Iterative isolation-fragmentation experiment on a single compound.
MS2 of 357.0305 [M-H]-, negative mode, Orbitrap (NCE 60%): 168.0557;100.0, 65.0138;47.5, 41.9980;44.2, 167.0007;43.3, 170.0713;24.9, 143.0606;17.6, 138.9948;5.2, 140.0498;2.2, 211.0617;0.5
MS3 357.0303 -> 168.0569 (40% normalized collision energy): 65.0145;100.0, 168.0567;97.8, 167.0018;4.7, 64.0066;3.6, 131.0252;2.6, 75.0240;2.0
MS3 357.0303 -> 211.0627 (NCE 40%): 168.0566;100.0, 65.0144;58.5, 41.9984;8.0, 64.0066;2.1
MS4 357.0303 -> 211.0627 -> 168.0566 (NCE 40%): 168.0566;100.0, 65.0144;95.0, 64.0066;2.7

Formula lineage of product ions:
C17H11Cl2N4O- -(C7H5Cl2NO)-> C10H6N3-
C17H11Cl2N4O- -(C6H4Cl2)-> C11H7N4O- -(CHNO)-> C10H6N3-
Proposed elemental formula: C17H12Cl2N4O. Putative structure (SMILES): O=C(NN=Cc1cn[nH]c1-c1ccccc1)c1ccc(Cl)cc1Cl. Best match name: 2,4-dichloro-N'-[(3-phenyl-1H-pyrazol-4-yl)methylene]benzohydrazide.
